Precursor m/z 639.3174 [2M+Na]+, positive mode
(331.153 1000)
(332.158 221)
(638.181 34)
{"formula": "C18H20N4O", "precursor_ion": "C36H40N8NaO2+", "instrument": "Bruker timsTOF Pro 2", "collision_energy": "20 eV", "ccs": "267.6"}
